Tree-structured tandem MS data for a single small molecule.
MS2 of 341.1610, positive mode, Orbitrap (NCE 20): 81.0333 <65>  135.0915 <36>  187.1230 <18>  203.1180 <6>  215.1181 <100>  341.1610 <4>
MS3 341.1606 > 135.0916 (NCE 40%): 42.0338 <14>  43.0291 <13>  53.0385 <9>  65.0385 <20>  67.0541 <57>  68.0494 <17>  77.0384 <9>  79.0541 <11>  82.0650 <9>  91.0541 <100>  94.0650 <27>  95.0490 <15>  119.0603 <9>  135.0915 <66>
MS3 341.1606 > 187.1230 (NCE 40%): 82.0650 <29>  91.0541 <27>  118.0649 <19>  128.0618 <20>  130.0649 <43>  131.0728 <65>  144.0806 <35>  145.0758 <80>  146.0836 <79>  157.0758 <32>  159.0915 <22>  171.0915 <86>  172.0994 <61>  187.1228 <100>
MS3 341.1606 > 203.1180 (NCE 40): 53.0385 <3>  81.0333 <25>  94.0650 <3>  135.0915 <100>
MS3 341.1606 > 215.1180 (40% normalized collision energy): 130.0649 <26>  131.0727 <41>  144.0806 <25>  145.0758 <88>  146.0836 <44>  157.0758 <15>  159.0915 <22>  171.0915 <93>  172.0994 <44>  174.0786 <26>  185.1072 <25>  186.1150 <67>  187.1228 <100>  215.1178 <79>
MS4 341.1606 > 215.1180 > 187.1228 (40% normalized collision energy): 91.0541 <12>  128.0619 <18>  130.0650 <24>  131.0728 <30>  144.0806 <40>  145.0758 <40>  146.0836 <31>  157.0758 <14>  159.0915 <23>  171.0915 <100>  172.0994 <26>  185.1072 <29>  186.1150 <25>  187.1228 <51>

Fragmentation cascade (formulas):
C18H21N4O3+ -(C10H10N2O3)-> C8H11N2+
C18H21N4O3+ -(C5H6N2O2)-> C13H15N2O+ -(CO)-> C12H15N2+
ADDUCT: [M+H]+
FORMULA: C18H20N4O3
SMILES: o1nc(C(=O)N(Cc2cc(C3CC3)n(C)n2)Cc2ccco2)cc1C
